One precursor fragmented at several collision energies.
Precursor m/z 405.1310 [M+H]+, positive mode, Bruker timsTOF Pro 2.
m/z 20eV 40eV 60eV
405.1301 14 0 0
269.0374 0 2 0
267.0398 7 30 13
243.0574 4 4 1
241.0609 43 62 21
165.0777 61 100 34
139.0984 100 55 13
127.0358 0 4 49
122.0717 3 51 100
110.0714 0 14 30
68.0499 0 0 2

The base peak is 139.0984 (C6H11N4+) when the collision energy is low and 122.0717 (C6H8N3+) when it is high.
{"fragments": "267.0398 C12H9F2N2OS+, 241.0609 C11H11F2N2S+, 165.0777 C7H9N4O+, 139.0984 C6H11N4+, 122.0717 C6H8N3+, 110.0714 C5H8N3+", "formula": "C18H18F2N6OS", "smiles": "Cc1nc(NC(=O)NCc2nnc3n2CCC3)sc1Cc1ccc(F)cc1F"}
